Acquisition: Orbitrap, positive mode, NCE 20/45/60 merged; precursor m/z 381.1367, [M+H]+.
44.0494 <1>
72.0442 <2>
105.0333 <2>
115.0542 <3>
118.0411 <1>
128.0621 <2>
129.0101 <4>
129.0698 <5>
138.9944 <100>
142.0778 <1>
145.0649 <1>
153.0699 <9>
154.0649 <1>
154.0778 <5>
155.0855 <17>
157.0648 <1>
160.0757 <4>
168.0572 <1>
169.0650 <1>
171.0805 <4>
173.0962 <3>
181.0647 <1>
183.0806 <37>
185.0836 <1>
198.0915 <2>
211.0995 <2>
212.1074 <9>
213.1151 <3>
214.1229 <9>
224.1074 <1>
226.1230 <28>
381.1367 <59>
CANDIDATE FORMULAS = C22H21ClN2O2 (+0.7 ppm), C14H27F3O4S2 (-2.3 ppm), C16H25FO7S (-2.8 ppm), C18H14F2N8 (-4.0 ppm); 68 CHNOPSFCl formulas within 5 ppm
FORMULA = C22H21ClN2O2
FRAGMENTS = 226.1230 C15H16NO+, 183.0806 C13H11O+, 138.9944 C7H4ClO+
CLASS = Benzoyl derivatives
SMILES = O=C(c1ccc(Cl)cc1)N1CCC(=Cc2ccc(C3=NCCO3)cc2)CC1
